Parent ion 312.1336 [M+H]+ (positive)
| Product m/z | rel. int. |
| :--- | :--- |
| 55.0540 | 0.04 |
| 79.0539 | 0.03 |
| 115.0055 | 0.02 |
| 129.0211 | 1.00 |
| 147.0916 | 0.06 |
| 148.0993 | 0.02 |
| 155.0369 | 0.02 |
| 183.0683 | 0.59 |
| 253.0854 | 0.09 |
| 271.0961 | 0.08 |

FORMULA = C12H18ClN7O
FRAGMENTS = 253.0854 C11H14ClN4O+, 55.0540 C4H7+
NAME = n,n-hexamethyleneamiloride
SMILES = C(N)(N)=NC(=O)c1nc(Cl)c(N2CCCCCC2)nc1N
INSTRUMENT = Orbitrap ID-X
COLLISION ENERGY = NCE 60
